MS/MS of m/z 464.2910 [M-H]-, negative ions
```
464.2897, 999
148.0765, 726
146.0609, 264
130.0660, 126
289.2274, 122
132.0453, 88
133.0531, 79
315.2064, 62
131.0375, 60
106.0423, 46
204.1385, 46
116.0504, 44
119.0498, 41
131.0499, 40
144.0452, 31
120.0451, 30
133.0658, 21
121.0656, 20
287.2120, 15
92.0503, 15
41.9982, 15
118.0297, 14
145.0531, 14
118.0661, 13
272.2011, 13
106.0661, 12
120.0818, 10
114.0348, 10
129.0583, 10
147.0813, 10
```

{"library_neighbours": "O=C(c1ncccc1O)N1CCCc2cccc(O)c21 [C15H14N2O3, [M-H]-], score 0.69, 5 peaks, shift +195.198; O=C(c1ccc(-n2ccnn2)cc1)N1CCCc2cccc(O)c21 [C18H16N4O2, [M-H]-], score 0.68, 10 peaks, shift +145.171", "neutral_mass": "465.2991", "formula": "C28H39N3O3", "fragments": "315.2064 C19H27N2O2-, 289.2274 C18H29N2O-, 148.0765 C9H10NO-, 146.0609 C9H8NO-, 133.0531 C8H7NO-, 132.0453 C8H6NO-, 131.0375 C8H5NO-, 130.0660 C9H8N-", "smiles": "CC(C)C(CN1CCC(C)(c2cccc(O)c2)C(C)C1)NC(=O)C1Cc2ccc(O)cc2CN1", "name": "JDTic", "instrument": "Orbitrap ID-X, MSn scans merged into one pseudo-MS2", "collision_energy": "merged NCE 20/40/60"}
